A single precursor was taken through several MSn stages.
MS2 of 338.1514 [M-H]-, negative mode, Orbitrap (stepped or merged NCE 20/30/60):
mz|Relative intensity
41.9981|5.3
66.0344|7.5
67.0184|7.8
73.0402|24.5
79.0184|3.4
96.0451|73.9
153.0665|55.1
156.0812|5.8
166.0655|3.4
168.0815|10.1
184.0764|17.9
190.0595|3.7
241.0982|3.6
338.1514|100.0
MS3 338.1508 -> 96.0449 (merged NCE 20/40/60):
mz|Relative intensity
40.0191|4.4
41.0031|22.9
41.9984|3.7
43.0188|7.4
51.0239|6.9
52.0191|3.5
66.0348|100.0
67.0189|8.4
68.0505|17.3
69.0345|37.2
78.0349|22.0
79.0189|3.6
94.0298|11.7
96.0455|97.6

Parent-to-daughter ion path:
C19H20N3O3- -(C14H14N2O2)-> C5H6NO-
Q: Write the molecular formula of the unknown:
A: C19H21N3O3
Q: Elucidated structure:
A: O=C(CCCc1c[nH]c2ccccc12)NCC(=O)NCc1ccco1
